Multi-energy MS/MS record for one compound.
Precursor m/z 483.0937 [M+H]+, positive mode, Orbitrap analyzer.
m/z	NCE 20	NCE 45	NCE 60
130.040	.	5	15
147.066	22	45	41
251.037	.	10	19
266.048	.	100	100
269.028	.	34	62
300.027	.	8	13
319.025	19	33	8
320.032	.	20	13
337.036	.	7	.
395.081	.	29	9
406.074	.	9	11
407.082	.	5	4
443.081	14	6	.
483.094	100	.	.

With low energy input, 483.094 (C23H15ClF3N6O+) is the prominent product ion; with high energy input, 266.048 (C15H9ClN3+) is.
formula	C23H14ClF3N6O
smiles	n1cnc(NC(c2cc3cccc(Cl)c3nc2-c2ccc[n+]([O-])c2)C(F)(F)F)c2ncccc12
name	Seletalisib
